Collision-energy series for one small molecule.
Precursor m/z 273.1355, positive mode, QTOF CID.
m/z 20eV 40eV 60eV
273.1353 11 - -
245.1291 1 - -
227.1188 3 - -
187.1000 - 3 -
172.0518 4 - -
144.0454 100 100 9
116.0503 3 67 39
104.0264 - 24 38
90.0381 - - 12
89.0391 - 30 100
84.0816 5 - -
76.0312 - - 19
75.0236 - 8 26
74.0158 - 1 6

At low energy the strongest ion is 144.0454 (C9H6NO+), but at high energy 89.0391 (C7H5+) outgrows it.
1. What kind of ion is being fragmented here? [M+H]+
2. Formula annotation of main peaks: 144.0454 C9H6NO+, 116.0503 C8H6N+, 89.0391 C7H5+, 76.0312 C6H4+, 75.0236 C6H3+
3. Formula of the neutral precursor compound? C14H16N4O2
4. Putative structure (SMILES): c1cc(C(=O)N2CCCC2CO)ccc1-n1ccnn1
